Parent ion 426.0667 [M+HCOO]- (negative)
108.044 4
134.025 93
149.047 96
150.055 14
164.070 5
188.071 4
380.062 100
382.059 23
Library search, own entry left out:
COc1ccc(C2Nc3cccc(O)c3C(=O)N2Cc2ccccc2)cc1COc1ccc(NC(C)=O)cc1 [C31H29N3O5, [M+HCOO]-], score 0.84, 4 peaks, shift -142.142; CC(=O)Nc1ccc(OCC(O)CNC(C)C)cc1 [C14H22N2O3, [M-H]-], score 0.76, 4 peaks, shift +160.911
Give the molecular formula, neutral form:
C16H20BrN3O3
Write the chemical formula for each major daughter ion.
380.062 C16H19BrN3O3-; 188.071 C11H10NO2-; 150.055 C8H8NO2-; 134.025 C7H4NO2-; 108.044 C6H6NO-
Proposed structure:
CC(=O)Nc1ccc(OCC(O)Cn2nc(C)c(Br)c2C)cc1
What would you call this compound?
N-{4-[3-(4-bromo-3,5-dimethyl-1H-pyrazol-1-yl)-2-hydroxypropoxy]phenyl}acetamide
Instrument:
Bruker timsTOF Pro 2
Collision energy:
20/40/60 eV combined
Collision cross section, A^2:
197.4
